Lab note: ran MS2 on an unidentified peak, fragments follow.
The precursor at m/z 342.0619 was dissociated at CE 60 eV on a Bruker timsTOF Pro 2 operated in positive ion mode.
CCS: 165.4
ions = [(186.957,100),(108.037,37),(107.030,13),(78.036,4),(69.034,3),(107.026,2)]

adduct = [M+H]+
neutral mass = 341.0539
fragments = 186.957 C7H5BrF+, 108.037 C7H5F+, 107.030 C7H4F+
formula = C14H17BrFN3O
smiles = CN(Cc1ccc(F)cc1Br)C(=O)NC1C2CNCC21
